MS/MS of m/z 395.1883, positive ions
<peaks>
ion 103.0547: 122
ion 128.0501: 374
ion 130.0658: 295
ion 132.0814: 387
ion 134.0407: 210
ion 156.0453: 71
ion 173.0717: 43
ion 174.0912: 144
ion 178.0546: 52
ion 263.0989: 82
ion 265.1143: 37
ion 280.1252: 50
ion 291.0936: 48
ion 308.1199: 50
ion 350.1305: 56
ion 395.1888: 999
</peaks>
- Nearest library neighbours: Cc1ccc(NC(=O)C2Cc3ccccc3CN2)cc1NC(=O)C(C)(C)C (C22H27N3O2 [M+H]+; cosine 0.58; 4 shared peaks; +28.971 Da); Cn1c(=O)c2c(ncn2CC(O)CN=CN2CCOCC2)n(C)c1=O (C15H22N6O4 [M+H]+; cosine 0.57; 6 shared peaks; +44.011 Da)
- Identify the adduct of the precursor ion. [M+H]+
- Formula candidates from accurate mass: C22H23FN4O2 (+1.3 ppm), C14H27FN6O4S (+3.0 ppm), C15H28F2N6S2 (+6.4 ppm), C18H34O5S2 (-9.5 ppm); 99 CHNOPSFCl formulas within 10 ppm
- What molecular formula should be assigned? C22H23FN4O2
- Major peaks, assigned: 350.1305 C20H17FN3O2+, 308.1199 C18H15FN3O+, 280.1252 C17H15FN3+, 263.0989 C17H12FN2+, 178.0546 C9H7FN2O+, 174.0912 C11H12NO+, 134.0407 C8H5FN+, 103.0547 C8H7+
- Which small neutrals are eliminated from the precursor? C2H7N (dimethylamine or ethylamine) to 350.1305
- Write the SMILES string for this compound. CC(=O)N1Cc2ccccc2CC1c1nc(-c2ccc(F)c(CN(C)C)c2)no1
- Instrument: Bruker timsTOF Pro 2
- Energy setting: 20/40/60 eV combined
- CCS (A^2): 206.7
